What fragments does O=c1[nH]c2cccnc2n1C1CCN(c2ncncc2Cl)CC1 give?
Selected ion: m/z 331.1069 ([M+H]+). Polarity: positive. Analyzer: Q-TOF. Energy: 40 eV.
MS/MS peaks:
202.098 18
196.064 23
174.067 37
168.033 14
142.018 100
136.052 43
CCS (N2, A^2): 175.7
